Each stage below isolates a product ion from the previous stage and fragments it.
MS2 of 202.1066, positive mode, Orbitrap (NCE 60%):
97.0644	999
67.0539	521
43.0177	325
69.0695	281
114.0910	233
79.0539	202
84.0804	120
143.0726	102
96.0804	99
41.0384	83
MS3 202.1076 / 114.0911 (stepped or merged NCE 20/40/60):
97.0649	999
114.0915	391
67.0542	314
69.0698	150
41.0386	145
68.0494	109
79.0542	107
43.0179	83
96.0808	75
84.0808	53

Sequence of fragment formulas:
C9H16NO4+, minus C3H4O3 gives C6H12NO+
Adduct	[M+H]+
Formula	C9H15NO4
Smiles	CC(=O)NC(C(=O)O)C1CCOCC1
